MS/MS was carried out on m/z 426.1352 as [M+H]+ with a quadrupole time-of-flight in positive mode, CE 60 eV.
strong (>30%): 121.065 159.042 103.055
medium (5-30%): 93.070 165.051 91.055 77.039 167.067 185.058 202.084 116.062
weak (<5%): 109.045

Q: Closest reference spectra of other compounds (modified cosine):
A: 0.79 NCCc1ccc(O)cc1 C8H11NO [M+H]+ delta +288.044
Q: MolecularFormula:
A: C21H22F3NO3S
Q: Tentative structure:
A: CCS(=O)(=O)c1ccc(C(C)NC(=O)C2(c3ccc(C(F)(F)F)cc3)CC2)cc1
